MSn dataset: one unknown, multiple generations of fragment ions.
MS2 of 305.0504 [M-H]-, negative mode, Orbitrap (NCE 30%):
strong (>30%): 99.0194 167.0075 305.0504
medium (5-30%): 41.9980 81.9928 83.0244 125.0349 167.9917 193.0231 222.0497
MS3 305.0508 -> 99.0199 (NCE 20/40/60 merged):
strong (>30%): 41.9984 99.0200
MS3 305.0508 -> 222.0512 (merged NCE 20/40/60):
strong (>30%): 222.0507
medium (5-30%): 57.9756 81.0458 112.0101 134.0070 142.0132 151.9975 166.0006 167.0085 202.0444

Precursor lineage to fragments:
C13H10FN4O2S- -(C10H7FN2S)-> C3H3N2O2-
C13H10FN4O2S- -(C3HNO2)-> C10H9FN3S-
1. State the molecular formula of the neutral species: C13H11FN4O2S
2. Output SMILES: C1NC(=O)N(C2CN(c3nc4c(F)cccc4s3)C2)C1=O
3. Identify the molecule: 3-[1-(4-Fluoro-1,3-benzothiazol-2-yl)azetidin-3-yl]imidazolidine-2,4-dione
